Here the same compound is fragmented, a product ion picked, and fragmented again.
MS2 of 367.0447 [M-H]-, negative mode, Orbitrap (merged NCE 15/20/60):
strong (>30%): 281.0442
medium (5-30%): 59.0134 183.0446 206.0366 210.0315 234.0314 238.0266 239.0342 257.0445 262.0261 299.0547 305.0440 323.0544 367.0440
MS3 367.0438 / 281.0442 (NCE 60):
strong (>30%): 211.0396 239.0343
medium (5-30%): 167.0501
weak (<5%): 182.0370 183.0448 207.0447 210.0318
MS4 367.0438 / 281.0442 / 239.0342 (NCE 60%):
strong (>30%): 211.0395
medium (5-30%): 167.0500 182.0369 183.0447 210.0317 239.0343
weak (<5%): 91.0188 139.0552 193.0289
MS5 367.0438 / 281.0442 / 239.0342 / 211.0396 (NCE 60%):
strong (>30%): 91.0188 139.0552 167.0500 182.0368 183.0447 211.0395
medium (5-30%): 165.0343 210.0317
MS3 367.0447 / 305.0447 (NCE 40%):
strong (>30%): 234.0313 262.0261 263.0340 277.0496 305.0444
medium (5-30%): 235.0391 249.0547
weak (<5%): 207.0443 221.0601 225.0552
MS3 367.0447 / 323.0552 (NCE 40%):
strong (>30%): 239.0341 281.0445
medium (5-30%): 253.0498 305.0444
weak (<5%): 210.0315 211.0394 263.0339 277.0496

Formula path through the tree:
C19H11O8-, minus C3H2O3 gives C16H9O5-, minus C2H2O gives C14H7O4-, minus CO gives C13H7O3-
C19H11O8-, minus CH2O3 gives C18H9O5-
C19H11O8-, minus CO2 gives C18H11O6-
What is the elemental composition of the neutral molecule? C19H12O8. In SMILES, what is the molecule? CC(=O)Oc1cccc2c1C(=O)c1c(OC(C)=O)cc(C(=O)O)cc1C2=O. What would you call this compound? Diacerein.
